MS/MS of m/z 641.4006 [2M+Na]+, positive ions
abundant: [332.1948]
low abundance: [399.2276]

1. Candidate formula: C16H27N3O3
2. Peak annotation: 332.1948 C16H27N3NaO3+
3. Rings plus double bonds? 5
4. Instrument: Bruker timsTOF Pro 2
5. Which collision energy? 40 eV
6. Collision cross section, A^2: 252.1
